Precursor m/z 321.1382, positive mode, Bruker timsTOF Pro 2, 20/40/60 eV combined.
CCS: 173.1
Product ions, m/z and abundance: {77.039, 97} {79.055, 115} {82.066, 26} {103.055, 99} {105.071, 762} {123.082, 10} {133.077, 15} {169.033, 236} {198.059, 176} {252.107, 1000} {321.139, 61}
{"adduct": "[M+H]+", "formula": "C15H20N4O2S", "smiles": "Cc1ccc(S(=O)(=O)N2CCCC(n3ccnn3)C2)c(C)c1"}
